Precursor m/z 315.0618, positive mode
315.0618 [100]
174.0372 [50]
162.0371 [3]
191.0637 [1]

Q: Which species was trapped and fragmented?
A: [M+H]+
Q: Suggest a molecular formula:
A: C16H14N2OS2
Q: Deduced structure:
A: O=C(Cc1cccs1)NCc1cccnc1-c1ccsc1
Q: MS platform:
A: Orbitrap ID-X
Q: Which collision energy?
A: NCE 20%
